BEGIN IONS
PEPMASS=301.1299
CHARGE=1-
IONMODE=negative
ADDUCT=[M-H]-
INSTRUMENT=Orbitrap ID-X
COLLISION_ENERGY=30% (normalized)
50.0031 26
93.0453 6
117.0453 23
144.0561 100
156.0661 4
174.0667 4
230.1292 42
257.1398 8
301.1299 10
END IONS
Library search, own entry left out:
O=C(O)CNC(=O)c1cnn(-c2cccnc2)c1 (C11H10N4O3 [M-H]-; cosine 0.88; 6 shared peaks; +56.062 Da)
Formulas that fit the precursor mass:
C10H18F4N4O2 (+1.9 ppm), C15H18N4O3 (-2.4 ppm), C12H24F2O4S (+2.8 ppm); 16 CHNOPSFCl formulas within 5 ppm
Proposed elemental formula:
C15H18N4O3
Double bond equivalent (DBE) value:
9
Annotated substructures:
carboxylic acid, amide, pyridine, pyrazole
Give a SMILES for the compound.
CCC(C)C(NC(=O)c1cnn(-c2cccnc2)c1)C(=O)O
